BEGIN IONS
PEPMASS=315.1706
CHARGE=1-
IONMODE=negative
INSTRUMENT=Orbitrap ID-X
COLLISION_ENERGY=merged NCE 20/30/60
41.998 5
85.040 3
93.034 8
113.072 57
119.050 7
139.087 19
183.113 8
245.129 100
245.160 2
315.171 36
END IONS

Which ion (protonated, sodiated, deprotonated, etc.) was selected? [M-H]-. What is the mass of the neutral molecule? 316.1787. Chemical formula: C18H24N2O3. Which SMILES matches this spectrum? CCCC(=O)N1CCCC1C(=O)NC1COc2ccccc2C1.
